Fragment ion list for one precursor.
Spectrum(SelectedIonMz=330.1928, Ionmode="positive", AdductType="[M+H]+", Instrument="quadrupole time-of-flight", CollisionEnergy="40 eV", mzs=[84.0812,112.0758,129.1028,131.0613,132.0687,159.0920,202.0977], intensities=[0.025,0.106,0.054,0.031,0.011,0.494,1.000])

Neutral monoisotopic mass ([M+H]+): 330.1928 - 1.0073 = 329.1855 Da
Formula: C17H23N5O2, +1.1 ppm, RDBE 9 (one of 27 candidates at 10 ppm).
Reading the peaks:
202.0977 C11H12N3O+, loss of C6H12N2O
159.0920 C10H11N2+, loss of C7H13N3O2
131.0613 C8H7N2+, loss of C9H17N3O2
129.1028 C6H13N2O+, loss of C11H11N3O
112.0758 C6H10NO+, loss of C11H14N4O
Proposed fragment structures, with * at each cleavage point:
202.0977 *C(=O)NCCCc1nc2ccccc2[nH]1
159.0920 *CCCc1nc2ccccc2[nH]1
131.0613 *Cc1nc2ccccc2[nH]1
129.1028 *N1CCC(C(N)=O)CC1
These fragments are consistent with N1-[3-(1H-1,3-benzodiazol-2-yl)propyl]piperidine-1,4-dicarboxamide, C17H23N5O2 (NC(=O)C1CCN(C(=O)NCCCc2nc3ccccc3[nH]2)CC1).
